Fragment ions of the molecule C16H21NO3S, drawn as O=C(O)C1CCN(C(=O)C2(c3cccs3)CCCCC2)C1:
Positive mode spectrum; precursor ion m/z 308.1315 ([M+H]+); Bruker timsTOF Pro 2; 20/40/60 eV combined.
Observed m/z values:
major: [165.074 [C10H13S+], 97.011 [C5H5S+]]
moderate: [308.132 [C16H22NO3S+], 81.070 [C6H9+]]
minor: [123.027 [C7H7S+], 142.050 [C6H8NO3+], 116.071 [C5H10NO2+]]
